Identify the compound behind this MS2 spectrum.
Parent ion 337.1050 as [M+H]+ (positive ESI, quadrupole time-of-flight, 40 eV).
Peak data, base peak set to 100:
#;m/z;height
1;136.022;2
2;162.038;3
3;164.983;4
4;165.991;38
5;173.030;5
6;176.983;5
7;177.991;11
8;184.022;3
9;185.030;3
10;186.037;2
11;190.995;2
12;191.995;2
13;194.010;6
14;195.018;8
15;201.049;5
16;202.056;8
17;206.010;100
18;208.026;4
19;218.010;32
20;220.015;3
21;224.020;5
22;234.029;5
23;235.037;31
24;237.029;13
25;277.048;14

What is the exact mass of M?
336.0966
Assign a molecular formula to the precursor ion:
C16H21N2O2S2+
Top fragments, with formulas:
235.037 C11H11N2S2+, 218.010 C11H8NS2+, 206.010 C10H8NS2+
Give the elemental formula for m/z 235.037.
C11H11N2S2+
Mass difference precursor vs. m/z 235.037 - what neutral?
C5H10O2
Formula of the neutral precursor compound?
C16H20N2O2S2
Note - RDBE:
8
Which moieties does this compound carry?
amide, thiophene, thiazole
Output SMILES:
N1(C(C)=O)CCc2sc(-c3csc(COC(C)C)n3)cc2C1
